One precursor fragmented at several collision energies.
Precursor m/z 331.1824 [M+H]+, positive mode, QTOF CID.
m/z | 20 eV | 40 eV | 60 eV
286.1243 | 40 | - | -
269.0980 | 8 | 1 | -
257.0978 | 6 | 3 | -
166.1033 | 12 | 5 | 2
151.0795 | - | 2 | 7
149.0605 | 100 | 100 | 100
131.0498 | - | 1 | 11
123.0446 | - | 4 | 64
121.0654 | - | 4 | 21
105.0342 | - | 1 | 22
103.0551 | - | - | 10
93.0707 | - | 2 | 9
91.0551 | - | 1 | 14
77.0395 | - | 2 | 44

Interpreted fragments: 286.1243 C17H17FNO2+; 166.1033 C10H13FN+; 149.0605 C9H9O2+; 123.0446 C7H7O2+. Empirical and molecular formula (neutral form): C19H23FN2O2. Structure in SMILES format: CN(C)C(CNCc1ccc2c(c1)OCCO2)c1cccc(F)c1.
